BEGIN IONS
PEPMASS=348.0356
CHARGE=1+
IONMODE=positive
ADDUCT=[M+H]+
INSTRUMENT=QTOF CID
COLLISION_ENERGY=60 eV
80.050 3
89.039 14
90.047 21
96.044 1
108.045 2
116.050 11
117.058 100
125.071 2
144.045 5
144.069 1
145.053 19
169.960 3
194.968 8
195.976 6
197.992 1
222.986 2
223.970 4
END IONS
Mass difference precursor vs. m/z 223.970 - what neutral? C6H8N2O. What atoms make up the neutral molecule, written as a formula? C15H14BrN3O2. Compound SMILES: c1(C)ccc(O)c(NC(=O)c2cc(Br)cnc2C2CC2)n1.
